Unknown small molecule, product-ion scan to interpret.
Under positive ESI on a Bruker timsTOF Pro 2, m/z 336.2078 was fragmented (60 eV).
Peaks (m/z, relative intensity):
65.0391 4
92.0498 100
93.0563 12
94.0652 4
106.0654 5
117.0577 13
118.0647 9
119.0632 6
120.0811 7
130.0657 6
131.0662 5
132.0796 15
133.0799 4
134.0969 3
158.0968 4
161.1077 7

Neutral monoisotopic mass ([M+H]+): 336.2078 - 1.0073 = 335.2005 Da
Q: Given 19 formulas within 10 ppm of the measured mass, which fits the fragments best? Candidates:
C21H25N3O +2.3 ppm, 80%
C14H22FN9 +6.9 ppm, 82%
C18H29N3OS -7.8 ppm, 81%
Fragment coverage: C21H25N3O equals C14H22FN9. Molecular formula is C21H25N3O (+2.3 ppm, RDBE 11).
Going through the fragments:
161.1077 C10H13N2+, loss of C11H13NO
132.0796 C9H10N+, loss of C12H16N2O
130.0657 C9H8N+, loss of C12H18N2O
120.0811 C8H10N+, loss of C13H16N2O
118.0647 C8H8N+, loss of C13H18N2O
117.0577 C8H7N+, loss of C13H19N2O
92.0498 C6H6N+, loss of C15H20N2O
Matched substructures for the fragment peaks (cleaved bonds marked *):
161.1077 *CN(Cc1ccccn1)C1CC1
132.0796 *C1CCc2ccccc2N1*
130.0657 *C1CCc2ccccc2N1*
92.0498 *Cc1ccccn1
Candidate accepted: CC1CCc2ccccc2N1C(=O)CN(Cc1ccccn1)C1CC1, C21H25N3O.
